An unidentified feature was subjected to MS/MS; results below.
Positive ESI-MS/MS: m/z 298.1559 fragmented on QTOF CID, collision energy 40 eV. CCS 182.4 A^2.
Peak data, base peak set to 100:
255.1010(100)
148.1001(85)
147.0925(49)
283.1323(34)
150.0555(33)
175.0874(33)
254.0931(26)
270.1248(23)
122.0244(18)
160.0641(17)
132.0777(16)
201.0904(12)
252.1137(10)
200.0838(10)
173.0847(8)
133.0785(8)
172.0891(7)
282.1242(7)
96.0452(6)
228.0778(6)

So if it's [M+H]+, the molecule itself is 298.1559 - 1.0073 = 297.1486 Da.
With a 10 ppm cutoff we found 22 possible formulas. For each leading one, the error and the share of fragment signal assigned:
C8H21FN7O2P +2.6 ppm, 86%
C17H19N3O2 +3.0 ppm, 98%
C12H20ClN7 +5.9 ppm, 92%
C17H19N3O2 accounts for m/z 96.0452 as C5H6NO+, something the runner-up C12H20ClN7 cannot do.
Assigned: C17H19N3O2; ppm error +3.0; rings + double bonds 10.
Can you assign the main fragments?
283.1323 C16H17N3O2+, loss of a methyl radical (CH3)
255.1010 C14H13N3O2+, loss of C3H7
254.0931 C14H12N3O2+, loss of C3H8
175.0874 C10H11N2O+, loss of C7H9NO
150.0555 C8H8NO2+, loss of C9H12N2
148.1001 C9H12N2+, loss of C8H8NO2
147.0925 C9H11N2+, loss of C8H9NO2
Cleaved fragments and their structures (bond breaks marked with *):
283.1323 *N1CCc2ccc(NC(=O)c3coc(C4CCC4)n3)cc21
255.1010 *C(*)c1nc(C(=O)Nc2ccc3c(c2)N(C)CC3)co1
254.0931 *C(*)c1nc(C(=O)Nc2ccc3c(c2)N(C)CC3)co1
175.0874 *C(=O)Nc1ccc2c(c1)N(C)CC2
Final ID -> CN1CCc2ccc(NC(=O)c3coc(C4CCC4)n3)cc21 | C17H19N3O2
